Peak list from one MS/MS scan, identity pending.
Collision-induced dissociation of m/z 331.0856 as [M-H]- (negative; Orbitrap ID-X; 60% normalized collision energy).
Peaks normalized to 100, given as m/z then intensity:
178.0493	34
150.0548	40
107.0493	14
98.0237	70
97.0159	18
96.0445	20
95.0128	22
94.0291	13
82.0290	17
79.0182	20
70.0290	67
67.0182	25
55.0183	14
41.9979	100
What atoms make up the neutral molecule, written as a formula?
C17H17ClN2O3
Candidate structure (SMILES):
Cc1ccc(N2CC(C(=O)NCc3ccco3)CC2=O)cc1Cl
